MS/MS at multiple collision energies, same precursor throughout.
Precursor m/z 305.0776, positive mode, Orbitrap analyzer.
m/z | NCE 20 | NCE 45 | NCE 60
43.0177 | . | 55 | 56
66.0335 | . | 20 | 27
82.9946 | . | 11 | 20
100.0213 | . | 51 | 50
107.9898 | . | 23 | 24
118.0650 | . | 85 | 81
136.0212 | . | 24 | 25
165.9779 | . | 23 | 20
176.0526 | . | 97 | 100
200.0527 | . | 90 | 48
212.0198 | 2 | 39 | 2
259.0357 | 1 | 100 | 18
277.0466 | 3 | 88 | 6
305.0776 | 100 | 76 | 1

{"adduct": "[M+H]+", "formula": "C15H16N2OS2", "smiles": "CCSc1nc(=S)n(-c2ccccc2)c(C)c1C(C)=O"}
